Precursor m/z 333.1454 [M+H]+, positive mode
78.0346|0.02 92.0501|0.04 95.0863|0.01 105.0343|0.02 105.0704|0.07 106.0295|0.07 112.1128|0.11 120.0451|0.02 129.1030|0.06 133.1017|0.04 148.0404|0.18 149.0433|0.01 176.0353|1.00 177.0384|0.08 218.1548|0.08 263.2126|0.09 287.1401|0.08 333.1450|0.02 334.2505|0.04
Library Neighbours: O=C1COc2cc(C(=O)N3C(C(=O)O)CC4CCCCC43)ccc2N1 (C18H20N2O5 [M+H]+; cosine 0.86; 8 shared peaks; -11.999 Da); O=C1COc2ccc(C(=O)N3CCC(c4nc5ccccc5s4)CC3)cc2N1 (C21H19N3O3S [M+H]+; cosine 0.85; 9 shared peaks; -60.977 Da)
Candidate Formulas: C12H23F3N2O3S (-0.1 ppm), C17H20N2O5 (+2.7 ppm), C13H22FN4O3P (-9.7 ppm); 58 CHNOPSFCl formulas within 10 ppm
Formula: C17H20N2O5
Fragments: 287.1401 C16H19N2O3+, 218.1548 C14H20NO+, 176.0353 C9H6NO3+, 148.0404 C8H6NO2+, 112.1128 C7H14N+, 106.0295 C6H4NO+, 105.0704 C8H9+, 92.0501 C6H6N+
Groups: carboxylic acid; amide; lactam; benzene ring
Smiles: CC1CCC(NC(=O)c2ccc3c(c2)NC(=O)CO3)(C(=O)O)CC1
Name: 4-methyl-1-(3-oxo-3,4-dihydro-2H-1,4-benzoxazine-6-amido)cyclohexane-1-carboxylic acid
Instrument: Bruker timsTOF Pro 2
Collision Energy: stepped 20/40/60 eV
Ccs: 180.3
